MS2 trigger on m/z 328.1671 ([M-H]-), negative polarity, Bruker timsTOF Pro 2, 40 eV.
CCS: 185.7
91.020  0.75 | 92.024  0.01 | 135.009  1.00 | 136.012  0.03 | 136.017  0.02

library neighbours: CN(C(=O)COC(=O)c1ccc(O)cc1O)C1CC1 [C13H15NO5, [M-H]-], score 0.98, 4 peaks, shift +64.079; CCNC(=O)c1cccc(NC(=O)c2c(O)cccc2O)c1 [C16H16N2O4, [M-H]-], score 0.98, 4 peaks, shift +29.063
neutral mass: 329.1739
formula: C18H23N3O3
precursor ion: C18H22N3O3-
rdbe: 9
smiles: Cc1cc(C)n(CC2CCN(C(=O)c3c(O)cccc3O)CC2)n1
